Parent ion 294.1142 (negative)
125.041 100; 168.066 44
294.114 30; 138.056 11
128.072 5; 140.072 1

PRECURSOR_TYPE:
[M-H]-
Possible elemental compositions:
C13H20F3NOS (-1.0 ppm), C15H18FNO4 (-1.7 ppm), C10H22ClN5OS (-6.4 ppm); 28 CHNOPSFCl formulas within 10 ppm
Q: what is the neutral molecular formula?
C15H18FNO4
Label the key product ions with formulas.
168.066 C8H10NO3-, 138.056 C7H8NO2-, 128.072 C6H10NO2-, 125.041 C7H6FO-
Structure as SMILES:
Cc1ccc(F)c(OCC(=O)NC2(C(=O)O)CCCC2)c1
Library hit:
1-[2-(2-fluoro-5-methylphenoxy)acetamido]cyclopentane-1-carboxylic acid
Which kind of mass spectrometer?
Bruker timsTOF Pro 2
CE:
20 eV
CCS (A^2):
168.4
